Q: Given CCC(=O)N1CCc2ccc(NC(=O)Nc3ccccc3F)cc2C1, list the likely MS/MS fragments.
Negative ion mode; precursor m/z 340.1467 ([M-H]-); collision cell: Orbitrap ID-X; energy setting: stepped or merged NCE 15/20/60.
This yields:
large (>30%): 110.0407 / 203.1185
medium (5-30%): 229.0978 / 340.1468 / 118.0655
small (<5%): 90.0342 / 147.0919
